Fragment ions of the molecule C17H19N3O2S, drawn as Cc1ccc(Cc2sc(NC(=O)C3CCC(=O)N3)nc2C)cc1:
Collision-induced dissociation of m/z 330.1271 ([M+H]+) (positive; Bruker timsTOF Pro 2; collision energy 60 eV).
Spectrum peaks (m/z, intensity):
257.1110 96 C15H17N2S+
219.0955 222 C12H15N2S+
145.0888 94
144.0838 85
143.0856 65
142.0777 59
128.0626 144
105.0703 999 C8H9+
103.0546 108 C8H7+
84.0444 244 C4H6NO+
79.0541 136 C6H7+
77.0386 115 C6H5+
